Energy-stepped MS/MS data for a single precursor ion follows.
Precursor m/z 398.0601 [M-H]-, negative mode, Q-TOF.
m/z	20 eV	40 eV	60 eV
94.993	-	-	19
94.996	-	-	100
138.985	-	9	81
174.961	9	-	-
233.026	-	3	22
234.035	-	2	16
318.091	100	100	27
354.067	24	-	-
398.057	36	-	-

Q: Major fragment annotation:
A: 354.067 C15H17ClN3O3S-; 318.091 C15H16N3O3S-; 234.035 C10H8N3O2S-; 138.985 C6H3O2S-
Q: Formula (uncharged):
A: C16H18ClN3O5S
Q: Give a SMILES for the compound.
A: Cc1c(NS(=O)(=O)c2ccc(C(=O)O)c(Cl)c2)cnn1C1CCOCC1
